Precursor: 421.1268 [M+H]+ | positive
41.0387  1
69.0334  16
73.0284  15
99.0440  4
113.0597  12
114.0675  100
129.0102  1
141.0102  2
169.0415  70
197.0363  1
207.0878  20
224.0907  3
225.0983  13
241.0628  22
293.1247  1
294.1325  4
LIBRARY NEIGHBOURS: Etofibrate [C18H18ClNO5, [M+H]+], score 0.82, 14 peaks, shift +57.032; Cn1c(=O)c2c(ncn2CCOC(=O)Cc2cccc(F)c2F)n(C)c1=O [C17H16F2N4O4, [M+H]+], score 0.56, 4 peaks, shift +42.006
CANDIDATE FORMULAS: C18H29O5PS2 (+0.3 ppm), C19H21ClN4O5 (-1.2 ppm), C15H17ClF4N8 (-1.3 ppm), C10H23ClFN8O5P (-1.5 ppm), C23H21ClN4S (+4.7 ppm); 109 CHNOPSFCl formulas within 5 ppm
FORMULA: C19H21ClN4O5
CLASS: Imidazopyrimidines / Purines and purine derivatives
NAME: Etofylline clofibrate
SMILES: Cn1c(=O)c2c(ncn2CCOC(=O)C(C)(C)Oc2ccc(Cl)cc2)n(C)c1=O
INSTRUMENT: Orbitrap ID-X
COLLISION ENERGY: NCE 30
